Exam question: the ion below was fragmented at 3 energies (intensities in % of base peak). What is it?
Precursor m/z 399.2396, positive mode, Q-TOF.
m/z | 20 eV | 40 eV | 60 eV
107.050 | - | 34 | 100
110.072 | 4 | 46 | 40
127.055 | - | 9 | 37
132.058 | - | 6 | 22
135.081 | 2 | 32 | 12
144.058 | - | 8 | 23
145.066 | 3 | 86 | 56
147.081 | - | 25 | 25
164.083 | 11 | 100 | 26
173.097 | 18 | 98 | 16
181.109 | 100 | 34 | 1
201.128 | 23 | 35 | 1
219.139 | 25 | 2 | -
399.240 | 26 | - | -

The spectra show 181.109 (C8H13N4O+) as the strongest signal at low energy, with 107.050 (C7H7O+) taking its place at high energy.
Which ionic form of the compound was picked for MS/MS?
[M+H]+
Best-fit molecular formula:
C22H30N4O3
Structure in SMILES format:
CCOc1ccc(C2(CNC3CCN(c4cnn(C)c4)C3=O)CCOCC2)cc1
